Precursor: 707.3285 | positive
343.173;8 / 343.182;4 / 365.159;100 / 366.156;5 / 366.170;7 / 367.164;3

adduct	[2M+Na]+
formula	C18H22N4O3
fragments	365.159 C18H22N4NaO3+
rdbe	10
instrument	Bruker timsTOF Pro 2
collision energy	20 eV
ccs	266.1
